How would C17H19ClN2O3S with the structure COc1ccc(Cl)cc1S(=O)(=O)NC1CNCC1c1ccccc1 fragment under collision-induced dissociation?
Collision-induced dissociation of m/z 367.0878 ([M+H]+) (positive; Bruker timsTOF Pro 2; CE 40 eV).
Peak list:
68.0505:2[C4H6N+] 91.0548:12[C7H7+] 103.0548:3[C8H7+] 105.0701:3[C8H9+] 110.9997:3[C6H4Cl+] 113.0157:2[C6H6Cl+] 115.0545:4[C9H7+] 117.0583:3[C8H7N+] 117.0705:15[C9H9+] 118.0669:5 127.0545:8[C10H7+] 128.0626:27[C10H8+] 129.0703:100[C10H9+] 131.0733:6[C9H9N+] 144.0811:6[C10H10N+] 146.0967:59[C10H12N+]
